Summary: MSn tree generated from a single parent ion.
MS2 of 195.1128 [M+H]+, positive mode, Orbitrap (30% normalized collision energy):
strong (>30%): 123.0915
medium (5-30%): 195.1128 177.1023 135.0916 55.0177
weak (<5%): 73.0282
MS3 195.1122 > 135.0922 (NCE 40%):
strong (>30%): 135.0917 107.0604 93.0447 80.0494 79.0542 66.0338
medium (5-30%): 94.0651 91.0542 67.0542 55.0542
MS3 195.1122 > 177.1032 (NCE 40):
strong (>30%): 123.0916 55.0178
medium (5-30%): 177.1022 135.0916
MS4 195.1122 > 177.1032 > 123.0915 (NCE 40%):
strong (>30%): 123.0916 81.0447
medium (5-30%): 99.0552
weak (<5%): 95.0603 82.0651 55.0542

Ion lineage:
C10H15N2O2+ -(C2H4O2)-> C8H11N2+
C10H15N2O2+ -(H2O)-> C10H13N2O+ -(C3H2O)-> C7H11N2+
FORMULA: C10H14N2O2
SMILES: O=C(O)CCn1ncc2c1CCCC2
